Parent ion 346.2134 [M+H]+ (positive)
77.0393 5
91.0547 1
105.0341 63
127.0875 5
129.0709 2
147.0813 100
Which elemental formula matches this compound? C19H27N3O3
Can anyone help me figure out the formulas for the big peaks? 147.0813 C10H11O+; 105.0341 C7H5O+; 77.0393 C6H5+
Present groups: amide; urea; benzene ring; piperidine
Give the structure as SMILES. CN(C)C(=O)NC1CCN(C(=O)C2(c3ccccc3)CCCO2)CC1
Which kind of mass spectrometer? Bruker timsTOF Pro 2
CE: 40 eV
Collision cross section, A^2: 181.2
